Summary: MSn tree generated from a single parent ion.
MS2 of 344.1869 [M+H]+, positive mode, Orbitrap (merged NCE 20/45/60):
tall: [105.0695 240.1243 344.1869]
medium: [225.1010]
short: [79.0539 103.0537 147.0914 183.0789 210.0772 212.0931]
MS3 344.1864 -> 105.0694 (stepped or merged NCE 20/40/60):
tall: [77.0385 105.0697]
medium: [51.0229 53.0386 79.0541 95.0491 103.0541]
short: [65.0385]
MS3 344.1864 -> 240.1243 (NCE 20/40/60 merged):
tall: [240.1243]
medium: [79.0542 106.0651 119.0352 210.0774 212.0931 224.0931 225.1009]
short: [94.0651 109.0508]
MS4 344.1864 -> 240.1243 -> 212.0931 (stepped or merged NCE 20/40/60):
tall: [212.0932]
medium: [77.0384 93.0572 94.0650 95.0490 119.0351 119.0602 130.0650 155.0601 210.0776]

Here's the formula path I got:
C21H22N5+ -(C13H13N5)-> C8H9+
C21H22N5+ -(C8H8)-> C13H14N5+ -(C2H4)-> C11H10N5+
Formula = C21H21N5
Smiles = c1cc(Nc2ncnc3c2cnn3Cc2ccc(C)cc2)ccc1CC
